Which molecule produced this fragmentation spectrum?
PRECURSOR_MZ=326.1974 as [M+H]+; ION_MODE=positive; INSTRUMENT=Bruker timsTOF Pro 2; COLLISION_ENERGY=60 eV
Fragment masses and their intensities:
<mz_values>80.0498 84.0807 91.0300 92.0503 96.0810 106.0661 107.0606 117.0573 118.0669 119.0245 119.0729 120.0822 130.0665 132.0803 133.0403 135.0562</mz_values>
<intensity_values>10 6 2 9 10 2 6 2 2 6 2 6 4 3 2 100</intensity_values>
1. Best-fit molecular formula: C18H23N5O
2. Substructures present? tertiary amine, urea, pyridine, pyrrolidine
3. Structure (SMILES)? Cc1ccc(NC(=O)NCC2CCN(C)C2c2cccnc2)cn1
